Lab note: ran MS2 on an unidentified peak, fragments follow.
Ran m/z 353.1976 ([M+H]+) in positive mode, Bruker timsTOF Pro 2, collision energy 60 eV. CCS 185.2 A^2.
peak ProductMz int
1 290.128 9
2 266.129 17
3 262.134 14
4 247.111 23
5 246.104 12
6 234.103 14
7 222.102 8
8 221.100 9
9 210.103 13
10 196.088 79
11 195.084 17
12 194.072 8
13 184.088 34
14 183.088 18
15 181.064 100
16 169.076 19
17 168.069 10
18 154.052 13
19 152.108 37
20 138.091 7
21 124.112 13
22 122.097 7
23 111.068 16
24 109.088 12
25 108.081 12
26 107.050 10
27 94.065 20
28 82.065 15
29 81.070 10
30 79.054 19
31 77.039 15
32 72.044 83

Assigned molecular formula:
C20H24N4O2
SMILES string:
Cc1ccc2ncc(C#N)c(N3CCCC(O)(CC(=O)N(C)C)C3)c2c1
